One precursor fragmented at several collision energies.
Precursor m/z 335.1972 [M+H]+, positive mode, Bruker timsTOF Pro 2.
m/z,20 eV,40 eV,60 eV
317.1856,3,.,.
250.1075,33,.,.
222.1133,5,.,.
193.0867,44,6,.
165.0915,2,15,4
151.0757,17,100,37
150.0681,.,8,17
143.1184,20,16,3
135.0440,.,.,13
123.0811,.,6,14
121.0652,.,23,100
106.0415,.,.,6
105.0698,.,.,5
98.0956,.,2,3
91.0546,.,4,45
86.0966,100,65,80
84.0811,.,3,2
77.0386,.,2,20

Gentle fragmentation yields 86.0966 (C5H12N+) as the main ion, while stronger fragmentation makes 121.0652 (C8H9O+) the main ion.
Question: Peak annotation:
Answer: 250.1075 C13H16NO4+, 193.0867 C11H13O3+, 165.0915 C10H13O2+, 151.0757 C9H11O2+, 150.0681 C9H10O2+, 143.1184 C7H15N2O+, 135.0440 C8H7O2+, 123.0811 C8H11O+
Question: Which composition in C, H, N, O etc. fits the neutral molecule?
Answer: C18H26N2O4
Question: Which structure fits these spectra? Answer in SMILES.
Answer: COc1ccc(OC)c(CCC(=O)NCC(=O)N2CCCCC2)c1
